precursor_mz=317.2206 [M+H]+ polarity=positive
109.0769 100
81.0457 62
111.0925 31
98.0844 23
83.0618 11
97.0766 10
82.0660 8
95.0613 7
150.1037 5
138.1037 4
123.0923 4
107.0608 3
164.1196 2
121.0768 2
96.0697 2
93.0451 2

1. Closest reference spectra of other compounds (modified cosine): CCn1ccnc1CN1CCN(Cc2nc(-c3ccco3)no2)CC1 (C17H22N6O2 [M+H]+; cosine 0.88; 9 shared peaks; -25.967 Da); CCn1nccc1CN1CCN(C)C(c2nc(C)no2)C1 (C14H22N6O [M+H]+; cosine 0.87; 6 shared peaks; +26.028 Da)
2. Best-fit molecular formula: C15H24N8
3. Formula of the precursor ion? C15H25N8+
4. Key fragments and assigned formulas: 111.0925 C6H11N2+, 109.0769 C6H9N2+, 98.0844 C5H10N2+, 97.0766 C5H9N2+, 95.0613 C5H7N2+, 83.0618 C4H7N2+, 82.0660 C5H8N+, 81.0457 C4H5N2+
5. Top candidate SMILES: CCn1ccnc1CN1CCN(Cc2nnnn2C2CC2)CC1
6. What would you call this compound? 1-[(1-cyclopropyl-1H-1,2,3,4-tetrazol-5-yl)methyl]-4-[(1-ethyl-1H-imidazol-2-yl)methyl]piperazine
7. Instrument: Bruker timsTOF Pro 2
8. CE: 60 eV
9. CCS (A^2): 172.0
